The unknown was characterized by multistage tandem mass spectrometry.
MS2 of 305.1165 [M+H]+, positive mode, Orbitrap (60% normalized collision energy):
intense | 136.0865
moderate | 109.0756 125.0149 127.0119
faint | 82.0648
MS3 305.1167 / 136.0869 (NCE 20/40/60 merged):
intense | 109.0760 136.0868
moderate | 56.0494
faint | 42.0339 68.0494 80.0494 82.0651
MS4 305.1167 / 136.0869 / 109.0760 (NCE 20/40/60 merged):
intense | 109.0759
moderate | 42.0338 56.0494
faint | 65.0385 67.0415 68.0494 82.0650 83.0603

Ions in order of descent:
C15H18ClN4O+, minus C8H8ClNO gives C7H10N3+, minus CHN gives C6H9N2+
Formula	C15H17ClN4O
Smiles	Cn1ncc2c1CCNC2C(=O)NCc1ccc(Cl)cc1
